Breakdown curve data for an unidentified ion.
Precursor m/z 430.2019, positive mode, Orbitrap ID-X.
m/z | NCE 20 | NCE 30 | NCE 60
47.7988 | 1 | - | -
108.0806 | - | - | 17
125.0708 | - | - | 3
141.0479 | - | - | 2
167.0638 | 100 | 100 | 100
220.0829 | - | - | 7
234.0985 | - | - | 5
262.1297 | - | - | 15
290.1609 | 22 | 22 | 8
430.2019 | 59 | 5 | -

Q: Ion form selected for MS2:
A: [M+H]+
Q: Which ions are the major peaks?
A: 290.1609 C14H20N5O2+, 262.1297 C12H16N5O2+, 167.0638 C8H11N2S+
Q: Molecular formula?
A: C20H27N7O2S
Q: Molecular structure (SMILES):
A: Cc1cc(C)nc(SCCn2c(N3CCC(C)CC3)nc3c2c(=O)[nH]c(=O)n3C)n1
